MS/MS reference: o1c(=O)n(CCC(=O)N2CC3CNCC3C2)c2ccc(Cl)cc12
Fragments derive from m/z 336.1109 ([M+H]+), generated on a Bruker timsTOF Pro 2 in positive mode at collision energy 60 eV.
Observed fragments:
m/z 82.0650;0.08  96.0809;0.11  102.0345;0.30  108.0816;0.05  111.0003;1.00  111.0926;0.29  113.1080;0.89  138.0112;0.60  170.0005;0.18  182.0011;0.64
Ion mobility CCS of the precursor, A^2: 176.5
